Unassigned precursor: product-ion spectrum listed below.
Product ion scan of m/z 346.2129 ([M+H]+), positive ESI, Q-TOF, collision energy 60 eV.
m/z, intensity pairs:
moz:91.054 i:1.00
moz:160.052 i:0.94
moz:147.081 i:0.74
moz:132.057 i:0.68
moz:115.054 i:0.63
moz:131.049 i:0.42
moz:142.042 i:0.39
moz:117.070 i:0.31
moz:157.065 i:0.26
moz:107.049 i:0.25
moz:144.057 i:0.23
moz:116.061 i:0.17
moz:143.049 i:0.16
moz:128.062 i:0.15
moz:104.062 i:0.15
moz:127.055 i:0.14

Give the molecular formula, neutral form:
C19H27N3O3
SMILES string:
COc1ccc(C2CC2C(=O)NCCN2CCN(C(C)=O)CC2)cc1
